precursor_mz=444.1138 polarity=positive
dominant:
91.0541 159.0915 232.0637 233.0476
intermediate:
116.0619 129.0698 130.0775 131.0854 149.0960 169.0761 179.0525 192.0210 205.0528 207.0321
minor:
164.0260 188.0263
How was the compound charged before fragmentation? [M+H]+. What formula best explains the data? C22H22ClN3O3S. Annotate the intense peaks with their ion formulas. 233.0476 C12H10ClN2O+; 232.0637 C12H11ClN3+; 179.0525 C10H11OS+; 159.0915 C10H11N2+; 91.0541 C7H7+. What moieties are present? sulfonamide; benzene ring; aryl chloride. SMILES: c1(-c2ccc(Cl)cc2)ccc(=O)n(CCNS(=O)(=O)c2ccc3c(c2)CCCC3)n1. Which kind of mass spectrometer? Orbitrap ID-X. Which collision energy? 60% (normalized).
